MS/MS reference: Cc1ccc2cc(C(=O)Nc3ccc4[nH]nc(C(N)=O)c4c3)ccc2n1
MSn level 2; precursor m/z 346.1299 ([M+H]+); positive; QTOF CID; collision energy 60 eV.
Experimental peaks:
Intense (> 30 %)	142.066 [C10H8N+], 170.061 [C11H8NO+], 115.055
Faint (≤ 5 %)	140.050 [C10H6N+], 141.057 [C10H7N+]
Collision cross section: 177.4
